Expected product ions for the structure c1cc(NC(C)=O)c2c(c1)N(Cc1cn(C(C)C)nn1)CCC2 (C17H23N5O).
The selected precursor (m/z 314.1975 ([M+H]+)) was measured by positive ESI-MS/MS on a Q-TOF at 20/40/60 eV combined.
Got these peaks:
strong (>30%): 185.108 [C12H13N2+] 191.119 [C11H15N2O+] 272.188 [C15H22N5+] 314.198 [C17H24N5O+]
medium (5-30%): 96.082 121.077 [C7H9N2+] 132.080 [C9H10N+] 147.092 [C9H11N2+] 148.100 [C9H12N2+] 149.108 [C9H13N2+] 199.124 227.119
